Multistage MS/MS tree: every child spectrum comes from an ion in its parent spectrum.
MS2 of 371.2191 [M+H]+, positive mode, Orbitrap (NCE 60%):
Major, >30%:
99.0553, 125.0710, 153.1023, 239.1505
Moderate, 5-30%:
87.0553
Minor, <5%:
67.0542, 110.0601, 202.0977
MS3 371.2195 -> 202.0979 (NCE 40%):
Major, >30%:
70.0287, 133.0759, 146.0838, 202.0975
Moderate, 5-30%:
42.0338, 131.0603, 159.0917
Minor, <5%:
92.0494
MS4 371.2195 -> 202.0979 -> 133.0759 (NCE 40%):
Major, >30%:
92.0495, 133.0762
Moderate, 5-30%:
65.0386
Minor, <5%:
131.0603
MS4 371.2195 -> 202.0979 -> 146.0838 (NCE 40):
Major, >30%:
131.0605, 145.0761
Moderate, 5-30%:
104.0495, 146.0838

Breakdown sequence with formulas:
C19H27N6O2+ -(C8H15N3O)-> C11H12N3O+ -(C3H3NO)-> C8H9N2+
C19H27N6O2+ -(C8H15N3O)-> C11H12N3O+ -(C2H2NO)-> C9H10N2+
Anyone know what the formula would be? C19H26N6O2. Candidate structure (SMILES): Cc1nc2ccccc2n1CCNC(=O)N1CCC(N2CCNC2=O)CC1.
